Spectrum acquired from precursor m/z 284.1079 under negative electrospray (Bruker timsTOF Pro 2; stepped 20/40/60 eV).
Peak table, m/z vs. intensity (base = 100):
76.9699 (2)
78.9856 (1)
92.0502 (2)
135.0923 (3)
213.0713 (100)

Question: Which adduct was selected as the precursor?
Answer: [M-H]-
Question: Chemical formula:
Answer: C12H19N3O3S
Question: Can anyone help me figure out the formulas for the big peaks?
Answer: 213.0713 C9H13N2O2S-
Question: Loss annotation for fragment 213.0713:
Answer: C3H5NO
Question: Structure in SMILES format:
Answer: CCNC(=O)NC(C)c1ccccc1NS(C)(=O)=O
Question: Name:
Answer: 3-ethyl-1-[1-(2-methanesulfonamidophenyl)ethyl]urea
